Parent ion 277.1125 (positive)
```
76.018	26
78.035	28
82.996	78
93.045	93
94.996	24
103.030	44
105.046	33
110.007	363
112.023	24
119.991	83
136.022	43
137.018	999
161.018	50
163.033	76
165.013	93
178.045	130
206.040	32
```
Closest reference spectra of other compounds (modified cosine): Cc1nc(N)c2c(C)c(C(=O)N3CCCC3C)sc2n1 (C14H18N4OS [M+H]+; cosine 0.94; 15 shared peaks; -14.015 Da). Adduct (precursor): [M+H]+. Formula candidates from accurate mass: C14H22Cl2O (+1.6 ppm), C13H16N4OS (+2.7 ppm), C11H21N2O2PS (-3.3 ppm), C12H21ClN2OS (-3.9 ppm), C7H19Cl2FN6 (+7.2 ppm); 25 CHNOPSFCl formulas within 10 ppm. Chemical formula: C13H16N4OS. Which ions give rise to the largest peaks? 206.040 C9H8N3OS+; 178.045 C8H8N3S+; 163.033 C8H7N2S+; 161.018 C8H5N2S+. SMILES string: Cc1nc(N)c2c(C)c(C(=O)N3CCCC3)sc2n1. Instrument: Bruker timsTOF Pro 2. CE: 60 eV. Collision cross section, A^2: 166.0.
